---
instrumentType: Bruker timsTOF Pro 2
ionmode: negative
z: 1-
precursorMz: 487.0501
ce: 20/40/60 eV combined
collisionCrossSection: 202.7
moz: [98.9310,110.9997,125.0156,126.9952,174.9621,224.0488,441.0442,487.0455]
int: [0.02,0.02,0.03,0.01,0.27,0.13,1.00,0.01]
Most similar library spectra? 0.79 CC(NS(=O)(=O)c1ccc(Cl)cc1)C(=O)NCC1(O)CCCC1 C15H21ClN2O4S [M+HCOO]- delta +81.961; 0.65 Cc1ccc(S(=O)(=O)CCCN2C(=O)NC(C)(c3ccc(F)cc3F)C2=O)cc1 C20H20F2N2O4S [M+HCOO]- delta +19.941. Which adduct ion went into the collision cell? [M+HCOO]-. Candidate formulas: C19H20Cl2N2O4S (-0.4 ppm), C10H16ClF4N6O5P (-5.8 ppm), C17H19ClF3O6P (-9.3 ppm); 376 CHNOPSFCl formulas within 10 ppm. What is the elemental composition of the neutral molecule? C19H20Cl2N2O4S. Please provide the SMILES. O=C(NCCc1ccc(Cl)cc1)C1CN(S(=O)(=O)c2ccccc2Cl)CCO1.
